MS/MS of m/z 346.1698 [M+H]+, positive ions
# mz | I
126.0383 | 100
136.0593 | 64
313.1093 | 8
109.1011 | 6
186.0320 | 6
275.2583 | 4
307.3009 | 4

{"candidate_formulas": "C17H23N5OS (+0.6 ppm), C16H25ClFN3O2 (+1.7 ppm), C16H28ClN3OS (-4.7 ppm); 45 CHNOPSFCl formulas within 10 ppm", "formula": "C17H23N5OS", "smiles": "C1CN(Cc2csc(CC)n2)CCN1C(=O)Nc1ccncc1C", "instrument": "Bruker timsTOF Pro 2", "collision_energy": "40 eV", "ccs": "219.4"}
